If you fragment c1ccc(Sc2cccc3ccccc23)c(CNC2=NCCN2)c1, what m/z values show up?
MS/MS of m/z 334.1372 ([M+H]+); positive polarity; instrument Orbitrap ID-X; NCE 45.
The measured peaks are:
- over 30%: 216.0934,247.0575 [C17H11S+]
- 5 to 30%: 115.0539,215.0856,234.0498 [C16H10S+],249.0732 [C17H13S+]
- up to 5%: 171.0261
